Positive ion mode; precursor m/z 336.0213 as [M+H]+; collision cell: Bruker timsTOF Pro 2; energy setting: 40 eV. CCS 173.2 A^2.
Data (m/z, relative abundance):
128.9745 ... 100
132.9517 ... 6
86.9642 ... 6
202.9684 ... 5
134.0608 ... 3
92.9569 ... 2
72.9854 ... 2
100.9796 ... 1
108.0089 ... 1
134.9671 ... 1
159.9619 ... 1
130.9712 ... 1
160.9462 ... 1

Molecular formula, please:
C14H10ClN3O3S
Proposed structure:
COc1cccc(-c2nsc(NC(=O)c3ccoc3Cl)n2)c1
